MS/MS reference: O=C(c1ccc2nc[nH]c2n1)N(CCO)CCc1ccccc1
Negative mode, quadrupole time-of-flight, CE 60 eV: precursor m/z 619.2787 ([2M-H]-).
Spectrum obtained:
m/z|intensity|Annotation
118.041|6|C6H4N3-
163.029|4|
187.063|2|C9H7N4O-
205.072|22|C9H9N4O2-
279.124|2|C16H15N4O-
309.135|100|C17H17N4O2-
CCS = 244.2
